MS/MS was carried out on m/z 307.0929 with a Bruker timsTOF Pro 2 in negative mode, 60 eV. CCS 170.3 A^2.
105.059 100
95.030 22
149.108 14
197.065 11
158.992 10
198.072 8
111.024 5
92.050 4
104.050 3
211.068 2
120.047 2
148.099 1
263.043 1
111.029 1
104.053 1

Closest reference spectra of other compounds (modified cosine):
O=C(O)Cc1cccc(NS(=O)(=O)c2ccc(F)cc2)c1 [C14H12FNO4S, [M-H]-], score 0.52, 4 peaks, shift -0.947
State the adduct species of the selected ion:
[M-H]-
MONOISOTOPIC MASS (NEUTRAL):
308.0995
Which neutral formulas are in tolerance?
C15H17FN2O2S (+2.3 ppm), C12H15F3N2O4 (+5.8 ppm), C17H15F3O2 (-7.3 ppm); 51 CHNOPSFCl formulas within 10 ppm
Formula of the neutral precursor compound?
C15H17FN2O2S
Interpreted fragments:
149.108 C9H13N2-, 105.059 C7H7N-, 95.030 C6H4F-
Name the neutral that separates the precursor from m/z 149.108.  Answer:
C6H3FO2S
Sum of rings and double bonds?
8
Does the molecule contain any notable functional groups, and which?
tertiary amine, aniline nitrogen, sulfonamide, benzene ring, aryl fluoride
Translate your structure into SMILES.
c1(S(=O)(=O)Nc2cccc(CN(C)C)c2)cccc(F)c1
Title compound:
N-{3-[(dimethylamino)methyl]phenyl}-3-fluorobenzene-1-sulfonamide
